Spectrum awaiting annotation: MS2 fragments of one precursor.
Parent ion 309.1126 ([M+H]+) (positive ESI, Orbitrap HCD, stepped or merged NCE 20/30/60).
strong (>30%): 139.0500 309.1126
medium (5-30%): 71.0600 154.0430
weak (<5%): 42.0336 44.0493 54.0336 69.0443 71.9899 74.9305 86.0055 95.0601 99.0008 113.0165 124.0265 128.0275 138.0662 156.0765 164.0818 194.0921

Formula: C12H16N6O2S
Smiles: COc1nn(C)cc1C(=O)NC1CN(c2nnc(C)s2)C1
